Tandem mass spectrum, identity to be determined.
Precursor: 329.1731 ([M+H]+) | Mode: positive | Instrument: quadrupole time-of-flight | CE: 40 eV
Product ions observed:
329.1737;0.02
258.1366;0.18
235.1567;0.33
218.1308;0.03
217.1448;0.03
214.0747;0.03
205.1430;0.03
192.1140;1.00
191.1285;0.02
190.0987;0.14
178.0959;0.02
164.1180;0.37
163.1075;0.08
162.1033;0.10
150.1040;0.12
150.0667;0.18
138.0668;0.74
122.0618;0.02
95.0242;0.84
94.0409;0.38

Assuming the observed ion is [M+H]+, M is 329.1731 - 1.0073 = 328.1658 Da.
Accurate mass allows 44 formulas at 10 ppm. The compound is C16H20N6O2 (+3.2 ppm, 10 rings plus double bonds).
Candidate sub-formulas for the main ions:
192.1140 C10H14N3O+, loss of C6H7N3O
164.1180 C9H14N3+, loss of C7H7N3O2
138.0668 C6H8N3O+, loss of C10H13N3O
95.0242 C4H3N2O+, loss of C12H18N4O
94.0409 C4H4N3+, loss of C12H17N3O2
Structure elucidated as O=C(c1cc[nH]n1)N1CCOC(c2ccnc(N3CCCC3)n2)C1; its formula is C16H20N6O2.
